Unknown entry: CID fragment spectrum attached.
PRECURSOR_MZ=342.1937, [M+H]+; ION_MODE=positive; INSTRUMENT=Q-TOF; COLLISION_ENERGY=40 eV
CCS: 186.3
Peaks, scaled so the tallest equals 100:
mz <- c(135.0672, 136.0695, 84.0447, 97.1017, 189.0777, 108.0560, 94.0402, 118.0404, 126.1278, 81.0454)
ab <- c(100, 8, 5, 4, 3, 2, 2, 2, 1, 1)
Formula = C18H23N5O2
Groups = amide, lactam, pyrazole, pyrimidine
Smiles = C1(C(=O)Nc2ccnc3ccnn23)CC(=O)N(C2CCCCCC2)C1
